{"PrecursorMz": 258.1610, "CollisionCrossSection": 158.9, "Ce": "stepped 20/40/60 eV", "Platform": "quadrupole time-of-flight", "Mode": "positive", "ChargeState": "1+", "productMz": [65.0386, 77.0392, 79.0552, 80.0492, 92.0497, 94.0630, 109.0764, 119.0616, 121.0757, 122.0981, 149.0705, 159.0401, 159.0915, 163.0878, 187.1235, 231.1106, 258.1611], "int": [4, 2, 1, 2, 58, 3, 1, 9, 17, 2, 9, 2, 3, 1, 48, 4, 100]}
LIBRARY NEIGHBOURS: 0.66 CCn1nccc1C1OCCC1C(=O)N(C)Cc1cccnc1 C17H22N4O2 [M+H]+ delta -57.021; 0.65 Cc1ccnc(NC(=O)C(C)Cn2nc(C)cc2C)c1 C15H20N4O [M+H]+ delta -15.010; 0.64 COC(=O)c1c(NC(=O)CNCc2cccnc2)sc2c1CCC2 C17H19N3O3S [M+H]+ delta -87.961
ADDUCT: [M+H-H2O]+
FORMULA: C15H21N3O2
GROUPS: amide; pyridine
SMILES: Cc1ccnc(NC(=O)CN(C)C(=O)C2CCCC2)c1
NAME: 2-(1-cyclopentyl-N-methylformamido)-N-(4-methylpyridin-2-yl)acetamide
